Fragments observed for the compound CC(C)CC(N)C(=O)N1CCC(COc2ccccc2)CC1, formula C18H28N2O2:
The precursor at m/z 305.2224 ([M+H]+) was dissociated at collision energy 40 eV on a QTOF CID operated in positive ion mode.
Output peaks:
strong (>30%): 86.097 [C5H12N+] 98.097 [C6H12N+] 192.139 [C12H18NO+]
weak (<5%): 69.070 [C5H9+]
CCS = 176.0
